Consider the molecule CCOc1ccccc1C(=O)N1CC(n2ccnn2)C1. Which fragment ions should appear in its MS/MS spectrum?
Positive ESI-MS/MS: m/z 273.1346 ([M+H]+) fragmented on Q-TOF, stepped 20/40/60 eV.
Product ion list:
MAJOR, over 30%: 149.0602 / 121.0653 / 121.0292
MODERATE, 5 to 30%: 131.0496 / 103.0548 / 93.0704 / 93.0341 / 91.0546 / 77.0392
MINOR, up to 5%: 65.0391
